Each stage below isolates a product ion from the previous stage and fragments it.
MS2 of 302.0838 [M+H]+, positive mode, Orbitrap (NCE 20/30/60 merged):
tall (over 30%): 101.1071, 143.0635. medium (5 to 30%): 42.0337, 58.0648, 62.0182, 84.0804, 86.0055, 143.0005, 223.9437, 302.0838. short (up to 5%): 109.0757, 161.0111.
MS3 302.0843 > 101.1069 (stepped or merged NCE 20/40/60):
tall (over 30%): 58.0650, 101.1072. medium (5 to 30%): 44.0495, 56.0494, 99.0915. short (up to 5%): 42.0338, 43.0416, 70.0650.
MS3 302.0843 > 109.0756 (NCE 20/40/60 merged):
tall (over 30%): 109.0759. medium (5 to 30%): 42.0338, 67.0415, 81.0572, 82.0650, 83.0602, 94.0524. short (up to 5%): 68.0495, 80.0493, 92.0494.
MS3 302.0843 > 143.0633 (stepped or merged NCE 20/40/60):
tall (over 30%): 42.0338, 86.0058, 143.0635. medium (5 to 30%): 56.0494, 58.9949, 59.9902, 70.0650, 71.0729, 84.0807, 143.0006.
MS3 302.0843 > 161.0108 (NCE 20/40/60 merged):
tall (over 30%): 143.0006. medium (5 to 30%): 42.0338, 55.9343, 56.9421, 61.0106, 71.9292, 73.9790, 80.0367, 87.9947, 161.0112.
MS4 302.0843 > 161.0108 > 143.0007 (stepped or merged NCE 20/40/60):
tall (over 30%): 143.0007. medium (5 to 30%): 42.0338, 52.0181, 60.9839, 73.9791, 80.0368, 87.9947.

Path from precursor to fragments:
C11H17ClN5OS+ -(C6H4ClN3OS)-> C5H13N2+
C11H17ClN5OS+ -(C5H6ClN3O)-> C6H11N2S+
1. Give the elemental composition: C11H16ClN5OS
2. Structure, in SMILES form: CN1CCN(C(=S)NC(=O)c2nn(C)cc2Cl)CC1
3. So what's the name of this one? 4-chloro-1-methyl-N-[(4-methyl-1-piperazinyl)carbothioyl]-1H-pyrazole-3-carboxamide
